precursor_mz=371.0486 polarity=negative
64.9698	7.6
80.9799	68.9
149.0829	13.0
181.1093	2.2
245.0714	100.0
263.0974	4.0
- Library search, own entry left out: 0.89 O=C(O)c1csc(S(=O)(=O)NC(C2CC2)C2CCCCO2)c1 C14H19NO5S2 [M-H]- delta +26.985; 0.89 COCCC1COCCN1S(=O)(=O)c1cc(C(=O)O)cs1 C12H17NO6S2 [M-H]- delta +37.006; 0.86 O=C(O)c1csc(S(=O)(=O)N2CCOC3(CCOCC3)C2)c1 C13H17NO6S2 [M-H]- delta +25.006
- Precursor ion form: [M-H]-
- Predicted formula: C13H16N4O5S2
- Looking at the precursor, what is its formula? C13H15N4O5S2-
- Determine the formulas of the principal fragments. 245.0714 C8H13N4O3S-, 149.0829 C7H9N4-, 80.9799 C4HS-
- Identify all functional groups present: carboxylic acid, methoxy, sulfonamide, thiophene
- Which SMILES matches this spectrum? COCCn1nnc2c1CCN(S(=O)(=O)c1cc(C(=O)O)cs1)C2
- MS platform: Orbitrap ID-X
- Which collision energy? NCE 30%
